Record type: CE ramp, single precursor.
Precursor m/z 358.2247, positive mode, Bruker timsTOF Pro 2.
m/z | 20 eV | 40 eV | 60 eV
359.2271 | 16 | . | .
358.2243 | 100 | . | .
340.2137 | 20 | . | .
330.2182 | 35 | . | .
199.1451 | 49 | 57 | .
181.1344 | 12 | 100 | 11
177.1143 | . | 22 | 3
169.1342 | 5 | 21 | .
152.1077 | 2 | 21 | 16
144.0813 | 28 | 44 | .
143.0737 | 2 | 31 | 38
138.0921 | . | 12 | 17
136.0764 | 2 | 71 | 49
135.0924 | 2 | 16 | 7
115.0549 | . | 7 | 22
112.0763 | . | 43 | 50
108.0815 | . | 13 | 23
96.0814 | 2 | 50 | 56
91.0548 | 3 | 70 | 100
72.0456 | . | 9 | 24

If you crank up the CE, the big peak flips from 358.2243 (C19H28N5O2+) to 91.0548 (C7H7+).
Adduct	[M+H]+
Fragments	340.2137 C19H26N5O+; 199.1451 C10H19N2O2+; 181.1344 C10H17N2O+; 177.1143 C9H13N4+; 169.1342 C9H17N2O+; 152.1077 C9H14NO+; 138.0921 C8H12NO+; 136.0764 C8H10NO+
Formula	C19H27N5O2
Smiles	CN(C)C(=O)CC1(O)CCCN(Cc2cnnn2Cc2ccccc2)C1
